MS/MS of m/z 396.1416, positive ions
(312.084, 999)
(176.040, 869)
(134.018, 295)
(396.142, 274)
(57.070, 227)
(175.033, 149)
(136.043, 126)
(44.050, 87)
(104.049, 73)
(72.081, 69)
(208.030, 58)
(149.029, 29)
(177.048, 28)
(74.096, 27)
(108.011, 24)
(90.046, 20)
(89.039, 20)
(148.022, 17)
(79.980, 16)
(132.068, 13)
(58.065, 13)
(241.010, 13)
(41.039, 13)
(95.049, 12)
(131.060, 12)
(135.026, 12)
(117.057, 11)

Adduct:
[M+H]+
Neutral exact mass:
395.1337
Formulas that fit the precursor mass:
C18H25N3O3S2 (+1.5 ppm), C13H26ClF3N3O3P (-2.3 ppm), C17H30ClNO3S2 (-3.1 ppm); 66 CHNOPSFCl formulas within 5 ppm
What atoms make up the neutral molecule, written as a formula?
C18H25N3O3S2
Fragment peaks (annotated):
312.084 C13H18N3O2S2+, 176.040 C9H8N2S+, 175.033 C9H7N2S+, 136.043 C4H10NO2S+, 57.070 C4H9+
Substructure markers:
57.070 = butyl cation
Determine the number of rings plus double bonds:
8
Translate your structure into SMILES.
CCC(C)C(=O)Nc1nc(-c2ccc(S(=O)(=O)N(CC)CC)cc2)cs1
So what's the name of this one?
FASN-IN-1
MS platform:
Orbitrap ID-X, MSn scans merged into one pseudo-MS2
Collision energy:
stepped or merged NCE 20/30/40/60
